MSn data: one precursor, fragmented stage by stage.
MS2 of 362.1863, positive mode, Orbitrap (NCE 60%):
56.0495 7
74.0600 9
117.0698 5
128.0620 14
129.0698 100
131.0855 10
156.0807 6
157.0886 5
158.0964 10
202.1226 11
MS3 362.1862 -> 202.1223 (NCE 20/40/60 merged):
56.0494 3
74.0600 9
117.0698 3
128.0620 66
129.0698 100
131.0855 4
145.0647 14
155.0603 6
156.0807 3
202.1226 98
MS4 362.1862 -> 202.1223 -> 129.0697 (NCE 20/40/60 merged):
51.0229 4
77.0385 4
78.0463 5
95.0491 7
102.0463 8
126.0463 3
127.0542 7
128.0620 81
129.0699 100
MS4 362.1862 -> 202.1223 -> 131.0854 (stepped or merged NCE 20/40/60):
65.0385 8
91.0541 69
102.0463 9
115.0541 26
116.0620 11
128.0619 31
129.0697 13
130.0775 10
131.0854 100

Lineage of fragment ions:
C22H24N3O2+ -(C9H8N2O)-> C13H16NO+ -(C3H7NO)-> C10H9+
C22H24N3O2+ -(C9H8N2O)-> C13H16NO+ -(C3H5NO)-> C10H11+
Q: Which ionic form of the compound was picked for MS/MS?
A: [M+H]+
Q: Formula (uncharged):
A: C22H23N3O2
Q: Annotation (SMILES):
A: Cc1ccccc1-c1noc(CN2CCOC3(CCc4ccccc43)C2)n1
